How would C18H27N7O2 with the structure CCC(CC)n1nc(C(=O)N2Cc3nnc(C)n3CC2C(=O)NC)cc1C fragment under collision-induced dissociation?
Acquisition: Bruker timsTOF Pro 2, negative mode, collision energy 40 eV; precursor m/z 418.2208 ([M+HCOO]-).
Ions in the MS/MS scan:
strong (>30%): 151.124 [C9H15N2-] 208.146 [C11H18N3O-] 220.146 [C12H18N3O-] 277.167 [C14H21N4O2-]
medium (5-30%): 125.036 [C5H5N2O2-] 163.062 [C7H7N4O-] 287.163 [C14H19N6O-] 289.180 [C14H21N6O-] 315.194 [C16H23N6O-]
weak (<5%): 68.014 [C3H2NO-] 121.051 136.052 [C6H6N3O-] 150.067 [C7H8N3O-]
